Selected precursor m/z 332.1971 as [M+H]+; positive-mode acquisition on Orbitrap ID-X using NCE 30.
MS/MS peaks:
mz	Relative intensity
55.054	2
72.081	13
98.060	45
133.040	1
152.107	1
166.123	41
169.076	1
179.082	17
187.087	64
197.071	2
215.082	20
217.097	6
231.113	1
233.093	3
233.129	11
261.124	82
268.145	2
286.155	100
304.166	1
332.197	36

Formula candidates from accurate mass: C18H25N3O3 (+0.7 ppm), C13H26ClN7O (+3.3 ppm), C16H30NO4P (-4.3 ppm); 14 CHNOPSFCl formulas within 5 ppm. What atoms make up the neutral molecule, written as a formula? C18H25N3O3. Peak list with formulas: 286.155 C16H20N3O2+; 261.124 C14H17N2O3+; 187.087 C11H11N2O+; 166.123 C10H16NO+; 98.060 C5H8NO+. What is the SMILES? CCOC(=O)c1cccnc1N1CCC(C(=O)N2CCCC2)CC1.
